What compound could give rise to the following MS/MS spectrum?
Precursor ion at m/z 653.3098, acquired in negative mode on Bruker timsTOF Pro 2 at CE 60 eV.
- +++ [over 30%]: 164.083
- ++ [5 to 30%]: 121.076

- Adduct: [2M-H]-
- Give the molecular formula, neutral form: C18H21N3O3
- SMILES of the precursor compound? CC(CNC(=O)c1cnn2c1CCCC2)(C(=O)O)c1ccccc1
